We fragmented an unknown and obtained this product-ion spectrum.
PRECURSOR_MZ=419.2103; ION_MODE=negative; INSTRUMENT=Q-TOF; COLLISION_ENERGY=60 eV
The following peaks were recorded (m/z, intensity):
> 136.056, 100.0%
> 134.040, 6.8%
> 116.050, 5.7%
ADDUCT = [M+HCOO]-
NEUTRAL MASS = 374.2118
PRECURSOR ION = C21H28FN4O4-
FRAGMENTS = 136.056 C8H7FN-, 134.040 C8H5FN-, 116.050 C8H6N-
FORMULA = C20H27FN4O2
RDBE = 9
GROUPS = amide, tertiary amine, benzene ring, morpholine, pyrazole, aryl fluoride
SMILES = CC(C)(C)n1cc(C(=O)NCC(c2cccc(F)c2)N2CCOCC2)cn1
